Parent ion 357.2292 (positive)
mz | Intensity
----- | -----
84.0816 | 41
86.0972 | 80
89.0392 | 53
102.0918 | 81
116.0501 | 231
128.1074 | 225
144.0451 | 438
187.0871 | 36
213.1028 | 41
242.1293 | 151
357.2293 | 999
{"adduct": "[M+H]+", "formula": "C20H28N4O2", "fragments": "242.1293 C14H16N3O+, 213.1028 C13H13N2O+, 144.0451 C9H6NO+, 128.1074 C7H14NO+, 116.0501 C8H6N+, 102.0918 C5H12NO+, 89.0392 C7H5+, 86.0972 C5H12N+", "smiles": "CCN1CCOC(CN2CCN(C(=O)c3ccc(C#N)cc3C)CC2)C1", "instrument": "Bruker timsTOF Pro 2", "collision_energy": "20/40/60 eV combined", "ccs": "194.6"}
